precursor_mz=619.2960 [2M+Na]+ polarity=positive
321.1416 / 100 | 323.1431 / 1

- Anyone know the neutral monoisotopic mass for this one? 298.1529
- Elemental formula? C14H22N2O5
- Interpreted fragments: 321.1416 C14H22N2NaO5+
- Instrument: Bruker timsTOF Pro 2
- Energy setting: stepped 20/40/60 eV
- Collision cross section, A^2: 223.6
